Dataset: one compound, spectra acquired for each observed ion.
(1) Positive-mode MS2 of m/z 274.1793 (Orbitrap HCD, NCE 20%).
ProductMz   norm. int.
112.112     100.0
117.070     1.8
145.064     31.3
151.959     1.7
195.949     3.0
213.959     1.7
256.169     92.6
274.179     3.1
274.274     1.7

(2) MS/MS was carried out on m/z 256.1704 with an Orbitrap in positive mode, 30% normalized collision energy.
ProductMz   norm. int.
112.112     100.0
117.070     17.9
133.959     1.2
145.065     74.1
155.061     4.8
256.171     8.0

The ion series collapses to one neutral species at 273.1720 from 274.1793 as [M+H]+; 273.1737 from 256.1704 as [M+H-H2O]+.
Formula	C17H23NO2
Fragments	from the [M+H-H2O]+ precursor, 145.065 C10H9O+; 117.070 C9H9+; 112.112 C7H14N+
Smiles	CC(C)(O)C1CCCN1C(=O)C1CC1c1ccccc1
